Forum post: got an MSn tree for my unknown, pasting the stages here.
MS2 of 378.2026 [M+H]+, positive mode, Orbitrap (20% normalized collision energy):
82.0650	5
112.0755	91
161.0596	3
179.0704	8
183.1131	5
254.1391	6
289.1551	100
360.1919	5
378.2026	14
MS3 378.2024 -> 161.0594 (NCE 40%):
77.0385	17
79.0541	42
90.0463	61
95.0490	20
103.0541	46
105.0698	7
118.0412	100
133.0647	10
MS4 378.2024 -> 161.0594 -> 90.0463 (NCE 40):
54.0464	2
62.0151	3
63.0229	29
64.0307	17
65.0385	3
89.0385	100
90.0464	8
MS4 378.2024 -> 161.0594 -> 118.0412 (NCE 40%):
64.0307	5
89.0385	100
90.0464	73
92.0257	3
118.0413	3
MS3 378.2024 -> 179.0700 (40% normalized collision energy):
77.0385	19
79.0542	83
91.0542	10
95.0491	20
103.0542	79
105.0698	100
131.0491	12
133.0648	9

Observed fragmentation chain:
C19H28N3O5+ -(C9H19N3O3)-> C10H9O2+ -(C3H3O2)-> C7H6+
C19H28N3O5+ -(C9H19N3O3)-> C10H9O2+ -(C2H3O)-> C8H6O+
C19H28N3O5+ -(C9H17N3O2)-> C10H11O3+
formula	C19H27N3O5
smiles	COc1cc(C(=O)O)ccc1CCNC(=O)C1CCN(C(=O)N(C)C)CC1
